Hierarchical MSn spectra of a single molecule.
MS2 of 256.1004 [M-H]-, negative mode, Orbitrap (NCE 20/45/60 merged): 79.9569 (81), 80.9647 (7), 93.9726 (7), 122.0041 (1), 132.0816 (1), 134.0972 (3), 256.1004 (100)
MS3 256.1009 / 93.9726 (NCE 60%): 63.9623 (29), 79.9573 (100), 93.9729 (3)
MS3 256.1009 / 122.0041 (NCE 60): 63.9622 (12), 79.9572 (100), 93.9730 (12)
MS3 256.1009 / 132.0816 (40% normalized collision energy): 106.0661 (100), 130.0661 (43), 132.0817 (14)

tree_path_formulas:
C12H18NO3S-, minus C11H16N gives CH2O3S-
C12H18NO3S-, minus C9H12N gives C3H6O3S-
C12H18NO3S-, minus C3H8O3S gives C9H10N-
Formula: C12H19NO3S
Class: Toluenes
Smiles: CCN(CCCS(=O)(=O)O)c1cccc(C)c1
